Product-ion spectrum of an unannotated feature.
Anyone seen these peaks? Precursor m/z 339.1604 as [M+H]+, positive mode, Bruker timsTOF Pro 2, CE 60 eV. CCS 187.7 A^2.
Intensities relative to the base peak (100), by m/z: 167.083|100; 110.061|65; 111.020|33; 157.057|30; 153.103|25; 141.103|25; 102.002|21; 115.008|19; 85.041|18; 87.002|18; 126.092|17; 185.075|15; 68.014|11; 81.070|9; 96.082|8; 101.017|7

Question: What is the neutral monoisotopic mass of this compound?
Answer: 338.1525
Question: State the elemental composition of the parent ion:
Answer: C14H23N6O2S+
Question: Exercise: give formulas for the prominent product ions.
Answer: 167.083 C8H11N2O2+, 111.020 C4H3N2O2+, 110.061 C6H8NO+
Question: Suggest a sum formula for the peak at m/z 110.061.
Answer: C6H8NO+
Question: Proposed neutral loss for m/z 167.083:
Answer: C6H12N4S
Question: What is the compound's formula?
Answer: C14H22N6O2S
Question: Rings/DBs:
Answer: 7
Question: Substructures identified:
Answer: amide; thioether
Question: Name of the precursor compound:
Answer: N-(3-tert-butyl-1,2-oxazol-5-yl)-2-{[1-(2-methylpropyl)-1H-1,2,3,4-tetrazol-5-yl]sulfanyl}acetamide
Question: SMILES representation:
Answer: CC(C)Cn1nnnc1SCC(=O)Nc1cc(C(C)(C)C)no1
